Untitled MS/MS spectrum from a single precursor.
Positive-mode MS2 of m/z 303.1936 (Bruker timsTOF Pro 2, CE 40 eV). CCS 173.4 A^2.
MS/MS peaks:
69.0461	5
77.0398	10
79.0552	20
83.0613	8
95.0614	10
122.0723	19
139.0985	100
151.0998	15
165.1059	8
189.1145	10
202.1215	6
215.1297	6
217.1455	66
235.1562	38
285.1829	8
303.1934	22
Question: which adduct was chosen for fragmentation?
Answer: [M+H]+
Question: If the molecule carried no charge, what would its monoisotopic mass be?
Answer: 302.1855
Question: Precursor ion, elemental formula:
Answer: C15H23N6O+
Question: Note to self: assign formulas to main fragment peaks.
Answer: 235.1562 C12H19N4O+, 217.1455 C12H17N4+, 139.0985 C6H11N4+, 122.0723 C6H8N3+, 79.0552 C6H7+
Question: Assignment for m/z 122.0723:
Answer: C6H8N3+
Question: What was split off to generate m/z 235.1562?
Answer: C3H4N2
Question: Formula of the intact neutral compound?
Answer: C15H22N6O
Question: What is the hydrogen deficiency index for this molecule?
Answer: 8
Question: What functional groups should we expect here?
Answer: alcohol, aniline nitrogen, pyrazole, pyrimidine
Question: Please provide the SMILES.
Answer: c1(NC)nc(C)cc(NC2CC(Cn3cccn3)CC2O)n1
Question: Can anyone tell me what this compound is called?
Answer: rac-(1R,2R)-2-{[6-methyl-2-(methylamino)pyrimidin-4-yl]amino}-4-[(1H-pyrazol-1-yl)methyl]cyclopentan-1-ol
